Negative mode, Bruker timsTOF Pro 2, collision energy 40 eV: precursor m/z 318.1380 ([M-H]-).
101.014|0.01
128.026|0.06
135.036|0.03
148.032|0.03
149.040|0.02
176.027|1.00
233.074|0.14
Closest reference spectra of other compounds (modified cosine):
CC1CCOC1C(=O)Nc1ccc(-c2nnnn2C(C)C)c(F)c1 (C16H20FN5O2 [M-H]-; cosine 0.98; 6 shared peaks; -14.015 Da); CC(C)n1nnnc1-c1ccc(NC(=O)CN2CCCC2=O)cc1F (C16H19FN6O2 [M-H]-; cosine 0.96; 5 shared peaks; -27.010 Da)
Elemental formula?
C15H18FN5O2
Predicted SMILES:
CC(C)n1nnnc1-c1ccc(NC(=O)C2CCCO2)cc1F
